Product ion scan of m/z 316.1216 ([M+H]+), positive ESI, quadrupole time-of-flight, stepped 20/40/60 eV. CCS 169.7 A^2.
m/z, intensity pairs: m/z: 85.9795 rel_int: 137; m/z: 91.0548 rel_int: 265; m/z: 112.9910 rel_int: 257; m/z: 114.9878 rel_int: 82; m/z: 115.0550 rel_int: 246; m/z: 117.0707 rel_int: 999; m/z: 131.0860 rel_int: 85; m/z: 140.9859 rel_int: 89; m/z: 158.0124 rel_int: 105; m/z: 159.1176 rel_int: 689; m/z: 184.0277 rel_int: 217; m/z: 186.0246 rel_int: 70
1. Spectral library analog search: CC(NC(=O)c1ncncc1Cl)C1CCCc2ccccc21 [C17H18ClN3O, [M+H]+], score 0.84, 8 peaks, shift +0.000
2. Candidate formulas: C17H18ClN3O (+1.5 ppm), C9H16F3N5O4 (-3.5 ppm), C11H19F2NO7 (+4.3 ppm), C12H24ClFNO3P (-7.3 ppm), C14H18FNO6 (+8.0 ppm); 43 CHNOPSFCl formulas within 10 ppm
3. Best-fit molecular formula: C17H18ClN3O
4. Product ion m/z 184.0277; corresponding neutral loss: C10H12
5. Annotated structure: CC1CC(c2ccccc2)C(C)N1C(=O)c1ncncc1Cl
